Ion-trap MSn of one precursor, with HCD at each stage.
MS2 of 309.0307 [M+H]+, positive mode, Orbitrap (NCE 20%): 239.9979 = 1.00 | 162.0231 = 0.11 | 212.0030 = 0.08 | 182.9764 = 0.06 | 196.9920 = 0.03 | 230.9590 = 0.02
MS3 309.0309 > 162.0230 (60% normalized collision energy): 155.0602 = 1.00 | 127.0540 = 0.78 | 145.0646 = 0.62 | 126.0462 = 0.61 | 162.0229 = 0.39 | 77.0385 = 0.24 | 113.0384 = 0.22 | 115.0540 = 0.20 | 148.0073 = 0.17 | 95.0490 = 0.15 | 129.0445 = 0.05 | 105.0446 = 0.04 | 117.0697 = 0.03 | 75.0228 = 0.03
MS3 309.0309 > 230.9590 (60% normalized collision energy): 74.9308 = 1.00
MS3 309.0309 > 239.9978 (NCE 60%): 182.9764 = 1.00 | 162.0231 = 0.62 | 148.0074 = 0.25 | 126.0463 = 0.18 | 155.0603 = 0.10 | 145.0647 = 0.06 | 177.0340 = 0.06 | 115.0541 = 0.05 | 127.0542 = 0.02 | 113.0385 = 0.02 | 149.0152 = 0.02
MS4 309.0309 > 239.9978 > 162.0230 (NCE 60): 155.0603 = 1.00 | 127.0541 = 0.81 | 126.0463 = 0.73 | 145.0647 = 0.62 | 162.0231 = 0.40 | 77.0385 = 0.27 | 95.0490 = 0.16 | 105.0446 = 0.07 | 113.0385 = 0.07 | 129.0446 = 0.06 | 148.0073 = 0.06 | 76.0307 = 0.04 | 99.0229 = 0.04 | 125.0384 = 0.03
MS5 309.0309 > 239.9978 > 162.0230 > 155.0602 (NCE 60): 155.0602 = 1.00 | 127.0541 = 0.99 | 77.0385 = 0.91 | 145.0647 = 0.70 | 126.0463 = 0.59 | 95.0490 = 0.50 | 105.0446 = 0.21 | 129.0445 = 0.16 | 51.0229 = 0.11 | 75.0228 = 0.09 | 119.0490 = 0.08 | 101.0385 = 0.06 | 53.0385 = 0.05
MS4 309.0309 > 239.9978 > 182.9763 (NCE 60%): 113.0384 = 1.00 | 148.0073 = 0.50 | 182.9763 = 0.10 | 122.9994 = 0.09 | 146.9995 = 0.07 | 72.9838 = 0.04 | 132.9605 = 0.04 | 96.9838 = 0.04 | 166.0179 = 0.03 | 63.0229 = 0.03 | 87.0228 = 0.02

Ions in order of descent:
C13H11Cl2N4O+ -(C3H4ClN4O)-> C10H7Cl+
C13H11Cl2N4O+ -(C2H3N3)-> C11H8Cl2NO+ -(CHClNO)-> C10H7Cl+
C13H11Cl2N4O+ -(C2H3N3)-> C11H8Cl2NO+ -(C2H3NO)-> C9H5Cl2+
FORMULA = C13H10Cl2N4O
SMILES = Clc1ccc(Cl)c(-c2ccc(CNn3cnnc3)o2)c1
